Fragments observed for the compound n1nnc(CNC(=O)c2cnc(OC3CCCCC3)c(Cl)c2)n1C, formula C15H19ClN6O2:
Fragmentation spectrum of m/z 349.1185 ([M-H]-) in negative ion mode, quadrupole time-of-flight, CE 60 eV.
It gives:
* 207.9914 ... 0.246
* 182.9982 ... 0.081
* 181.9887 ... 0.070
* 180.9805 ... 0.507
* 173.0270 ... 0.031
* 173.0229 ... 0.029
* 166.9988 ... 0.024
* 164.9851 ... 0.184
* 154.9778 ... 0.088
* 152.9864 ... 0.173
* 147.0206 ... 0.089
* 135.0197 ... 0.034
* 127.9899 ... 1.000
* 126.9825 ... 0.463
* 97.0661 ... 0.038
* 95.0512 ... 0.068
